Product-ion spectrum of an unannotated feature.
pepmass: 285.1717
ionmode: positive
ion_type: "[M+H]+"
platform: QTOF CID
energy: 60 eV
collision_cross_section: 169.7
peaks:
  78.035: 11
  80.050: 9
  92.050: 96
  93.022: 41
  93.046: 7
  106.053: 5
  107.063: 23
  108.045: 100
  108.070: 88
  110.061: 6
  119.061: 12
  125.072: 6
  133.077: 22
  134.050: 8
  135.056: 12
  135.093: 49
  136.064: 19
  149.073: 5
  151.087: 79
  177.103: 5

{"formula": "C16H20N4O", "name": "1-(4-methoxypyridin-2-yl)-4-(6-methylpyridin-2-yl)piperazine", "smiles": "C1CN(c2cc(OC)ccn2)CCN1c1cccc(C)n1"}
